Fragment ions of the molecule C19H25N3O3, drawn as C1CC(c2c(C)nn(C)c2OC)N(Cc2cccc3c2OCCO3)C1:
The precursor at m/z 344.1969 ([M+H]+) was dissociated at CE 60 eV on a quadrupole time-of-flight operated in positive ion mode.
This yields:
<masses>77.039 91.054 93.033 93.070 103.054 105.034 107.049 121.067 123.044 131.049 149.060 149.072 163.086 176.072</masses>
<heights>65 29 5 17 25 40 9 15 9 7 100 14 6 5</heights>
<ion>"C6H5+" "C7H7+" "C6H5O+" "C7H9+" "C8H7+" "C7H5O+" "C7H7O+" "C8H9O+" "C7H7O2+" "C9H7O+" "C9H9O2+" "C8H9N2O+" "C9H11N2O+" "C10H10NO2+"</ion>
